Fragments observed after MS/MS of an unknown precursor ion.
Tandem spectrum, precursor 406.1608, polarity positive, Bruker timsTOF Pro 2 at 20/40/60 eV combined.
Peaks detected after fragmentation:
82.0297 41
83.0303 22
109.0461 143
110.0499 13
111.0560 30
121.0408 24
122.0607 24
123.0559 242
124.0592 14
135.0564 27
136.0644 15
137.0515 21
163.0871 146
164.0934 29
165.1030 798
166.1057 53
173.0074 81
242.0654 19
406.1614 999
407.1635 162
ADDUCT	[M+H]+
FORMULA	C20H24FN3O3S
GROUPS	aniline nitrogen, sulfonamide, benzene ring, pyridine, pyrrolidine, aryl fluoride
SMILES	Cc1ccc(F)c(S(=O)(=O)N2CCC(Oc3cccnc3N3CCCC3)C2)c1
